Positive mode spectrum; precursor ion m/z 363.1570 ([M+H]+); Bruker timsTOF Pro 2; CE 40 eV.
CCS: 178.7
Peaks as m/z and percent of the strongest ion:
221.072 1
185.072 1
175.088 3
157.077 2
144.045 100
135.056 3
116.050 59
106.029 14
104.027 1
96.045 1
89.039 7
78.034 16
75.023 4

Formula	C19H18N6O2
Groups	amide; benzene ring; pyridine; pyrrolidine
Smiles	O=C(NC1CCN(C(=O)c2ccccn2)C1)c1cccc(-n2ccnn2)c1
Name	N-[1-(pyridine-2-carbonyl)pyrrolidin-3-yl]-3-(1H-1,2,3-triazol-1-yl)benzamide
